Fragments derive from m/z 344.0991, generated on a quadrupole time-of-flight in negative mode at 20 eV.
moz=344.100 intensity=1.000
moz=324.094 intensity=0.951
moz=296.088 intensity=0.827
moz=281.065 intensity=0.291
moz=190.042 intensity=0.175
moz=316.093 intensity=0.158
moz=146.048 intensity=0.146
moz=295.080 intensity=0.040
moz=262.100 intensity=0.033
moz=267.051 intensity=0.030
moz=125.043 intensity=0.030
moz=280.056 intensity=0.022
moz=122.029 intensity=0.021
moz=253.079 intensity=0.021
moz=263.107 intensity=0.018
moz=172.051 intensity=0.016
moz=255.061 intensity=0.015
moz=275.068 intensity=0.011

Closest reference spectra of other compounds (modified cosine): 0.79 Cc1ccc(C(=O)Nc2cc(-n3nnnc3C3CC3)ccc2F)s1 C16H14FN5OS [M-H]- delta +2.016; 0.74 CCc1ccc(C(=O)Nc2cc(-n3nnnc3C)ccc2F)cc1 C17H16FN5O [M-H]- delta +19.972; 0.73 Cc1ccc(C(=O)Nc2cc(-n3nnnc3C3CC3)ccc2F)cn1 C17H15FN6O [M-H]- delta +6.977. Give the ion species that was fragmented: [M-H]-. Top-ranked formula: C16H16FN5OS. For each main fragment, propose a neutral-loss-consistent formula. 324.094 C16H14N5OS-. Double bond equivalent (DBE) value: 11. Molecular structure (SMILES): CCc1cc(C(=O)Nc2cc(-n3nnnc3C)ccc2F)sc1C. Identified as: 4-ethyl-N-[2-fluoro-5-(5-methyl-1H-1,2,3,4-tetrazol-1-yl)phenyl]-5-methylthiophene-2-carboxamide.
